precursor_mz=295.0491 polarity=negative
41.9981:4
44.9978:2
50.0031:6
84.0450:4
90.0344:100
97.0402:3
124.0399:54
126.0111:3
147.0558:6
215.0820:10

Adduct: [M-H]-
Neutral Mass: 296.0564
Formula: C13H13ClN2O4
Fragments: 215.0820 C12H11N2O2-, 147.0558 C8H7N2O-, 124.0399 C6H6NO2-, 90.0344 C6H4N-, 84.0450 C4H6NO-, 50.0031 C3N-, 41.9981 CNO-
Smiles: O=C(CNC(=O)C1CC1)Nc1ccc(Cl)c(C(=O)O)c1
Instrument: Orbitrap ID-X
Collision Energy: 60% (normalized)
